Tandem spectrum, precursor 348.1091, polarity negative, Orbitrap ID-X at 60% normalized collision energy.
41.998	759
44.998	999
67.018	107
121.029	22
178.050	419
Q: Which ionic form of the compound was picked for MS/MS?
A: [M+HCOO]-
Q: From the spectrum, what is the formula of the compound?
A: C16H17NO5
Q: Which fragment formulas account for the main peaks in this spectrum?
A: 67.018 C4H3O-, 44.998 CHO2-, 41.998 CNO-
Q: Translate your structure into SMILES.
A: COC(=O)c1ccc(C(=O)NCCC(O)c2ccco2)cc1
